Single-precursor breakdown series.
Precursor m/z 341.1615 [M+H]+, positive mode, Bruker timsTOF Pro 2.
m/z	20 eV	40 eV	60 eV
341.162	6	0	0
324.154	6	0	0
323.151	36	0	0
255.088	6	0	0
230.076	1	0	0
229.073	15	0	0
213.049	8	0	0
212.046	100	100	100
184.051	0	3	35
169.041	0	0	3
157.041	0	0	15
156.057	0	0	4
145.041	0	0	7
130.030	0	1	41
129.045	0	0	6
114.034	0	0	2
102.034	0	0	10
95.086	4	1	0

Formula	C18H20N4O3
Smiles	CC(CC1(O)CCC1)NC(=O)c1c[nH]n2c1nc(=O)c1ccccc12
